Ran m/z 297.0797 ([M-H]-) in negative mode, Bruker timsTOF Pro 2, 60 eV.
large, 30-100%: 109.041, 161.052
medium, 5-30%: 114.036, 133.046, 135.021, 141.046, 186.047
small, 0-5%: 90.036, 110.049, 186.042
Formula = C15H11FN4O2
Groups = amide, phenol, benzene ring, pyridine, pyrazole, aryl fluoride
Smiles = O=C(Nc1ncccc1O)c1c[nH]nc1-c1ccccc1F
